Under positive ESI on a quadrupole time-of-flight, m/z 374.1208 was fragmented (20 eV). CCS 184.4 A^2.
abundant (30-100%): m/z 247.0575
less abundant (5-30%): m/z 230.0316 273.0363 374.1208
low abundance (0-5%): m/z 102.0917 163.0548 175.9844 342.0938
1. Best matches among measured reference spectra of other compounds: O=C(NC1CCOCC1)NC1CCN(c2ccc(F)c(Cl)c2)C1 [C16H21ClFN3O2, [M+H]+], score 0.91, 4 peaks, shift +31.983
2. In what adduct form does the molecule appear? [M+H]+
3. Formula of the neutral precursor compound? C15H23N3O4S2
4. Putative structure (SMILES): COC1CC(NC(=O)NCC2CCN(S(=O)(=O)c3cccs3)C2)C1
